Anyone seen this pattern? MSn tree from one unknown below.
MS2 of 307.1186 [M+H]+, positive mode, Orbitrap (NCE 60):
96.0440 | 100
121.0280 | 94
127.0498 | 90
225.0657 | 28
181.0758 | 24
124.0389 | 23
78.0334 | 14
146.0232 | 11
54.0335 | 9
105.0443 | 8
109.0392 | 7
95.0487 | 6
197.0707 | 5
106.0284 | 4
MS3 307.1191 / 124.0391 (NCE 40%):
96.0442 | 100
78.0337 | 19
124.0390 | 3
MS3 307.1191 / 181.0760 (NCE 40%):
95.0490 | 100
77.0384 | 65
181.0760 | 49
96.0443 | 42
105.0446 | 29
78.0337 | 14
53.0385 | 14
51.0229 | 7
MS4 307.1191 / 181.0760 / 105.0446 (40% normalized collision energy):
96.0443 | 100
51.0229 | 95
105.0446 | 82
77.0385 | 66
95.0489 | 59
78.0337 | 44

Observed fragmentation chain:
C17H15N4O2+, minus C5H6N2O2 gives C12H9N2+, minus C6H4 gives C6H5N2+
{"formula": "C17H14N4O2", "smiles": "Cn1ccnc1C(=O)c1ccc(NC(=O)c2ccccn2)cc1"}
